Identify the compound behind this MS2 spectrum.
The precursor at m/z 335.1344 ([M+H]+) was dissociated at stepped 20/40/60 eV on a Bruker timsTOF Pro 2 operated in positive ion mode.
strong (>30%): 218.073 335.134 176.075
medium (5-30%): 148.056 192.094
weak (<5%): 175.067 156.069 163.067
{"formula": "C16H19FN4OS", "smiles": "O=C(NCc1ccc(-n2ccnc2)c(F)c1)NC1CCSCC1"}
